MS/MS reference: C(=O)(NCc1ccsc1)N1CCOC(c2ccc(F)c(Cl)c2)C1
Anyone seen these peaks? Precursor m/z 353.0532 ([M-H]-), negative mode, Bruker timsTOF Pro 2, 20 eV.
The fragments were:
dominant: [214.043 / 171.001]
intermediate: [184.032 [C9H8ClFN-] / 194.039]
minor: [158.060 [C10H8NO-] / 84.045 [C4H6NO-] / 138.005 / 138.001 [C6H4NOS-] / 353.052 [C16H15ClFN2O2S-]]
CCS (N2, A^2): 183.6
